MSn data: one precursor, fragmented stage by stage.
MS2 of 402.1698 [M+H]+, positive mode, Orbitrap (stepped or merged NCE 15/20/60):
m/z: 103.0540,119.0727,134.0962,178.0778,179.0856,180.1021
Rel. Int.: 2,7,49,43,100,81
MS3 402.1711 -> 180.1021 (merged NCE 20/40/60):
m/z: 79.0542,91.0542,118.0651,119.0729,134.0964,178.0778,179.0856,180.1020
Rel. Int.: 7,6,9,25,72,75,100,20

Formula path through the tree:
C25H24NO4+ -(C15H10O2)-> C10H14NO2+
1. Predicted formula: C25H23NO4
2. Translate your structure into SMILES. CN(C(=O)OCC1c2ccccc2-c2ccccc21)C(Cc1ccccc1)C(=O)O
